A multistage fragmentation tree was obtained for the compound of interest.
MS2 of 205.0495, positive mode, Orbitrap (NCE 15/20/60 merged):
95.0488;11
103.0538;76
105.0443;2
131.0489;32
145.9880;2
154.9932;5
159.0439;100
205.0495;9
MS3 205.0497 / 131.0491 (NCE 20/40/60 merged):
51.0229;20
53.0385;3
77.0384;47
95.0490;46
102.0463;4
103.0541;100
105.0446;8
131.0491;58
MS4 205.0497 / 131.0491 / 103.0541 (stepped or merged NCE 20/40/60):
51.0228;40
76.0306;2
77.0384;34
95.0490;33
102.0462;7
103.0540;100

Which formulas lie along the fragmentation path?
C11H9O4+, minus C2H2O3 gives C9H7O+, minus CO gives C8H7+
adduct	[M+H]+
formula	C11H8O4
smiles	O=C(O)Cc1cc2ccccc2c(=O)o1
